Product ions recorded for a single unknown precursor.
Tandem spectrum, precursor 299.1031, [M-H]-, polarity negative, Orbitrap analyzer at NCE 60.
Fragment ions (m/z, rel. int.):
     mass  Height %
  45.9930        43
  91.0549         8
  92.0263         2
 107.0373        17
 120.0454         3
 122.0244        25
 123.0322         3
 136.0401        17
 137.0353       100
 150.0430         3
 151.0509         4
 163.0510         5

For [M-H]- the neutral molecule weighs 299.1031 + 1.0073 = 300.1104.
20 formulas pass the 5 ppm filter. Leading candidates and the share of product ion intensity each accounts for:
C11H17ClN6O2 +0.7 ppm, 100%
C10H17N6O3P +1.3 ppm, 100%
C16H16N2O4 -2.1 ppm, 100%
Tie-break: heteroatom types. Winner C16H16N2O4 (-2.1 ppm, RDBE 10); runner-up C11H17ClN6O2 needs more element kinds.
Going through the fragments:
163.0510 C8H7N2O2-, loss of C8H8O2
137.0353 C6H5N2O2-, loss of C10H10O2
136.0401 C7H6NO2-, loss of C9H9NO2
122.0244 C6H4NO2-, loss of C10H11NO2
107.0373 C6H5NO-, loss of C10H10NO3
91.0549 C7H7-, loss of C9H8N2O4
45.9930 NO2-, loss of C16H15NO2
Possible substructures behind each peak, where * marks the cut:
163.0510 *CCNc1ccc([N+](=O)[O-])cc1*
137.0353 *Nc1ccc([N+](=O)[O-])cc1*
136.0401 *Nc1ccc(*)cc1C(=O)O
122.0244 *c1ccc([N+](=O)[O-])cc1*
What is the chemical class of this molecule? Benzenoids > Benzene and substituted derivatives > Benzoic acids and derivatives
Identified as NPPB (C16H16N2O4); SMILES: O=C(O)c1cc([N+](=O)[O-])ccc1NCCCc1ccccc1
